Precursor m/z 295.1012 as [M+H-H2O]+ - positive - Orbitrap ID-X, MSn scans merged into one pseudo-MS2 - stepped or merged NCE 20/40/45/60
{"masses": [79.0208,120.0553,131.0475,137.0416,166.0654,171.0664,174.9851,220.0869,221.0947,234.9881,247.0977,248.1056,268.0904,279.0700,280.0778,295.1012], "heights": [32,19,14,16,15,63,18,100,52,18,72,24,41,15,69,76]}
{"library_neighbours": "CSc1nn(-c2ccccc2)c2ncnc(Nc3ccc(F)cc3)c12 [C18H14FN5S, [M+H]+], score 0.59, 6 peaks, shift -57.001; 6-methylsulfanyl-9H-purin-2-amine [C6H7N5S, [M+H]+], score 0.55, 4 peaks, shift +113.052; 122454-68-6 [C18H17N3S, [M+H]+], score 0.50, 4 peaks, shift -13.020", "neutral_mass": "312.1045", "candidate_formulas": "C16H16N4OS (0.0 ppm), C12H21FO6S (+0.6 ppm), C8H20N6O3S2 (+2.1 ppm); 25 CHNOPSFCl formulas within 5 ppm", "formula": "C16H16N4OS", "neutral_losses": "CH3 (a methyl radical) to 280.0778, CH4S (methanethiol) to 247.0977", "smiles": "CSc1ccc(C(O)CNc2ncnc3ncccc23)cc1"}
